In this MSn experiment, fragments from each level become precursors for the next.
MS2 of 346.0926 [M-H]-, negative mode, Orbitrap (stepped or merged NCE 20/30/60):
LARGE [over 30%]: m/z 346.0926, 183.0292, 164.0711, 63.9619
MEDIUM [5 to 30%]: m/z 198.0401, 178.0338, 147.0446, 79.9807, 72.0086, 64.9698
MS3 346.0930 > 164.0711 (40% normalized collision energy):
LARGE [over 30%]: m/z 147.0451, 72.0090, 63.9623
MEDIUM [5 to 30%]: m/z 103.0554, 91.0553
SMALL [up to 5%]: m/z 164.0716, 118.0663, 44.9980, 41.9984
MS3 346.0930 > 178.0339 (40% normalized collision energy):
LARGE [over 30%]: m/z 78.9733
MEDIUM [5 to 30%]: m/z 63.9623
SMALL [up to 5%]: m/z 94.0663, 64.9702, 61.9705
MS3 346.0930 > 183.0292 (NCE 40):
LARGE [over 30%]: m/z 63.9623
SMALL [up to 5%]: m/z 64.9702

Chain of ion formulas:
C15H18F2NO4S- -(C6H8F2O2S)-> C9H10NO2-
C15H18F2NO4S- -(C9H9FO2)-> C6H9FNO2S-
C15H18F2NO4S- -(C9H9NO2)-> C6H9F2O2S-
1. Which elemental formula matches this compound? C15H19F2NO4S
2. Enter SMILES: S(=O)(=O)(CC1CCCC1(F)F)NC(Cc1ccccc1)C(=O)O
